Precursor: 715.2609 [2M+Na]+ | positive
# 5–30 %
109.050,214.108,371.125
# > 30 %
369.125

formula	C18H22N2O3S
smiles	CC(=O)NCCCN(c1ccccc1)S(=O)(=O)c1cccc(C)c1
instrument	Bruker timsTOF Pro 2
collision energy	20/40/60 eV combined
ccs	259.4
